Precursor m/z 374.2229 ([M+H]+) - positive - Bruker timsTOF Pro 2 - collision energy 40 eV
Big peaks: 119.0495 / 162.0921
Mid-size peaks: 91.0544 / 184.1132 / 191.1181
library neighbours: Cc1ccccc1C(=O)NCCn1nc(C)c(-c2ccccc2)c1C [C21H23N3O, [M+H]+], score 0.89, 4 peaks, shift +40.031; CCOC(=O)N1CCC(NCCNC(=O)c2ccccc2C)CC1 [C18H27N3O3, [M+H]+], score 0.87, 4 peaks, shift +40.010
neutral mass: 373.2154
candidate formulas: C24H27N3O (+0.6 ppm), C14H28FN9S (-4.3 ppm), C15H34Cl2FN5 (-5.1 ppm); 41 CHNOPSFCl formulas within 10 ppm
formula: C24H27N3O
fragments: 191.1181 C11H15N2O+; 184.1132 C13H14N+; 162.0921 C10H12NO+; 119.0495 C8H7O+; 91.0544 C7H7+
smiles: Cc1[nH]c2ccccc2c1C1=CCN(Cc2cccc(C(=O)N(C)C)c2)CC1
